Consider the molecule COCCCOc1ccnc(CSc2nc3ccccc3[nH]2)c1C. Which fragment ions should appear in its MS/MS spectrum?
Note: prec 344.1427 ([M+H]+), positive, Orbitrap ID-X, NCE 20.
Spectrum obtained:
tall [above 30% of base peak]: [226.0902 [C11H16NO2S+] / 344.1434 [C18H22N3O2S+]]
medium [5-30%]: [119.0605 [C7H7N2+] / 311.1636]
short [below 5%]: [73.0648 [C4H9O+] / 154.0324 [C7H8NOS+] / 194.1181 [C11H16NO2+] / 195.1258 [C11H17NO2+] / 272.0861 [C14H14N3OS+]]
